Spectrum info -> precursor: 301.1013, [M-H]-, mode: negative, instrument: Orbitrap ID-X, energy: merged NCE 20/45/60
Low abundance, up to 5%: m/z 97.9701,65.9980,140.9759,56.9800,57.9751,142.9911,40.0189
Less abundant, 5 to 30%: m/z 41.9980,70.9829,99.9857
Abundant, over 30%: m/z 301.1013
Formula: C16H18N2O2S
Smiles: Cc1cccc(C2CCCN2C(=O)c2csc(=O)[nH]2)c1C
